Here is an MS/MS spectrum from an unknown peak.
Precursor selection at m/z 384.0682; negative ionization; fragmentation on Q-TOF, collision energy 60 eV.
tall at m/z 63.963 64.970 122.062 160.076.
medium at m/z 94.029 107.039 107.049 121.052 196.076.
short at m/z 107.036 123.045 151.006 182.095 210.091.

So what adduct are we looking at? [M-H]-
Deduce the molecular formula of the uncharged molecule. C17H20ClNO5S
Resolved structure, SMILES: CC(C)(C(=O)N1CC2(C1)C(C(=O)O)CCS2(=O)=O)c1ccccc1Cl
Name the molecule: 2-[2-(2-chlorophenyl)-2-methylpropanoyl]-5,5-dioxo-5lambda6-thia-2-azaspiro[3.4]octane-8-carboxylic acid
